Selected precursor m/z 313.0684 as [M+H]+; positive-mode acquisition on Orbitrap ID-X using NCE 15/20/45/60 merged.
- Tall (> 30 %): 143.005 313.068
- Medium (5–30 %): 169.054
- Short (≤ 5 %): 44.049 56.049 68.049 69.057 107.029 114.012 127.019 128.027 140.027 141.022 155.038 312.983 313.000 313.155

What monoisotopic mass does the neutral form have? 312.0612. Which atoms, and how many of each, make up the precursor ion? C13H15ClFN4S+. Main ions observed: 169.054 C6H9N4S+; 155.038 C5H7N4S+; 143.005 C7H5ClF+. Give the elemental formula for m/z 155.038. C5H7N4S+. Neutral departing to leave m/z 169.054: C7H6ClF. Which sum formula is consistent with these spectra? C13H14ClFN4S. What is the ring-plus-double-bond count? 8. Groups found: tertiary amine, benzene ring, piperazine, aryl fluoride, aryl chloride. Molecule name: 1-[(2-chloro-6-fluorophenyl)methyl]-4-(1,2,5-thiadiazol-3-yl)piperazine. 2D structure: Fc1cccc(Cl)c1CN1CCN(c2cnsn2)CC1.
